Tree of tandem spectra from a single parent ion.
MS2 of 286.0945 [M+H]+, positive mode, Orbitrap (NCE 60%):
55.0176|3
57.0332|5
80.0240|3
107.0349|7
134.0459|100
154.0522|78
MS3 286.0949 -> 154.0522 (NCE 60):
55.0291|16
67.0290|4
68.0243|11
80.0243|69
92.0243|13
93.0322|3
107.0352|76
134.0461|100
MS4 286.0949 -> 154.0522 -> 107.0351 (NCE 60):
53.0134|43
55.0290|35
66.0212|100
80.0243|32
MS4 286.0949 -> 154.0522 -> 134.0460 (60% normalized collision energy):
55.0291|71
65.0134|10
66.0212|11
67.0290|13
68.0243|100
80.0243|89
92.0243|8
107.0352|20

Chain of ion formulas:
C10H13FN5O4+ -(C5H8O4)-> C5H5FN5+ -(CH2FN)-> C4H3N4+
C10H13FN5O4+ -(C5H8O4)-> C5H5FN5+ -(FH)-> C5H4N5+
FORMULA	C10H12FN5O4
CLASS	Nucleosides, nucleotides, and analogues / Purine nucleosides
NAME	Fludarabine
SMILES	Nc1nc(F)nc2c1ncn2C1OC(CO)C(O)C1O
